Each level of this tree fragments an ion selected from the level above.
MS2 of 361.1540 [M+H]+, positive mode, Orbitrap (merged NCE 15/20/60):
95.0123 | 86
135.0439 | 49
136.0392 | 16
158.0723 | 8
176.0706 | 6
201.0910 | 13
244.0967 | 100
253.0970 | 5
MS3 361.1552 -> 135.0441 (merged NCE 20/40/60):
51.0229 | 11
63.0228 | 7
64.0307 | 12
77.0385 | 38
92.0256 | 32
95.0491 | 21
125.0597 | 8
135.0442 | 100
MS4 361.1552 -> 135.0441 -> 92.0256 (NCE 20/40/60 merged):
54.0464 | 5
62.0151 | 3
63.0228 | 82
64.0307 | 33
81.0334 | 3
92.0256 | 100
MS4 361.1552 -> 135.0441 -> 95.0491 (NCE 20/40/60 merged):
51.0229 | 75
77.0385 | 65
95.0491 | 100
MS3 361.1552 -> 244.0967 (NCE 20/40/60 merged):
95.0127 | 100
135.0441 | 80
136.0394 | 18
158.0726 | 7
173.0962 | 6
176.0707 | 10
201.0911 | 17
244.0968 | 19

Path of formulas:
C22H21N2O3+ -(C8H7N)-> C14H14NO3+
Q: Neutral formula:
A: C22H20N2O3
Q: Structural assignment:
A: COc1ccc(C(CNC(=O)c2ccco2)c2c[nH]c3ccccc23)cc1
